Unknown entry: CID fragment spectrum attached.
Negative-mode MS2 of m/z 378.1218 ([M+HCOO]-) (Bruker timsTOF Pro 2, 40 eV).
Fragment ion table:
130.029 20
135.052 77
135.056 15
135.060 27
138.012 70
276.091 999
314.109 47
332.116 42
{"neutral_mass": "333.1244", "fragments": "332.116 C17H19ClN3O2-; 314.109 C17H17ClN3O-; 276.091 C14H15ClN3O-; 138.012 C7H5ClN-", "neutral_losses": "CH2O2 (formic acid from the adduct) to 332.116", "formula": "C17H20ClN3O2", "rdbe": "9", "groups": "amide; alcohol; benzene ring; pyrrolidine; pyrazole; aryl chloride", "smiles": "Cc1n[nH]c(C)c1CC(=O)N1CCC(O)C1c1ccc(Cl)cc1"}
